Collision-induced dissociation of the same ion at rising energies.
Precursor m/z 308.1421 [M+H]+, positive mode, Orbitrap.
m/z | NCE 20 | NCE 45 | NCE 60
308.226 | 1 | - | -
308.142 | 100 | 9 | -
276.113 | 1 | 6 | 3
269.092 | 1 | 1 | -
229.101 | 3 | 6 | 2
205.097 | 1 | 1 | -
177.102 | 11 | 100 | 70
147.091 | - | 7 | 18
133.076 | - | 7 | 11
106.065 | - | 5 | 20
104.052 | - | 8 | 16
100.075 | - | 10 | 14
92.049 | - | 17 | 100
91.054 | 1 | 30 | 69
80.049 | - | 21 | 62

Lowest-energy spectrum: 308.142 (C15H22N3O2S+) on top. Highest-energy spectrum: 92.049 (C6H6N+) on top.
fragments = 177.102 C10H13N2O+, 147.091 C9H11N2+, 133.076 C8H9N2+, 106.065 C7H8N+, 104.052 C4H10NS+, 100.075 C5H10NO+, 92.049 C6H6N+, 80.049 C5H6N+
formula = C15H21N3O2S
smiles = O=C(C1CN(Cc2ccncc2)CCO1)N1CCSCC1
